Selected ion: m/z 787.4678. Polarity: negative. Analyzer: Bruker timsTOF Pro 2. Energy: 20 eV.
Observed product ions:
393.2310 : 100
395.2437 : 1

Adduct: [2M-H]-
Formula: C23H30N4O2
Precursor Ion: C46H59N8O4-
Fragments: 393.2310 C23H29N4O2-
